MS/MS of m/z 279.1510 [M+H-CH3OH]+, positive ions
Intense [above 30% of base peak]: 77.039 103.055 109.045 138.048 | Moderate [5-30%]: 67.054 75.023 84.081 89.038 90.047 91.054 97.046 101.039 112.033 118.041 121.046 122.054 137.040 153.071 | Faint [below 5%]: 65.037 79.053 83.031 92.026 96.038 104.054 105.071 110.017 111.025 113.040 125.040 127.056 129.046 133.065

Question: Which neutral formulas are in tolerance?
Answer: C16H23FN2O3 (+2.2 ppm), C9H26N8S2 (-7.2 ppm), C14H23ClN6 (+8.6 ppm), C13H27FN2O3S (-8.7 ppm); 25 CHNOPSFCl formulas within 10 ppm
Question: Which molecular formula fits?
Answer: C16H23FN2O3
Question: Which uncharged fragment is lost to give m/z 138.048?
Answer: C7H13N2O
Question: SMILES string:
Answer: COc1cc(C(C)NC(=O)NCC2(OC)CCC2)ccc1F
Question: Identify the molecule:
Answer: 1-[1-(4-fluoro-3-methoxyphenyl)ethyl]-3-[(1-methoxycyclobutyl)methyl]urea
Question: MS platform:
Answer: Bruker timsTOF Pro 2
Question: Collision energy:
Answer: 60 eV
Question: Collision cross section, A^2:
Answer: 165.3
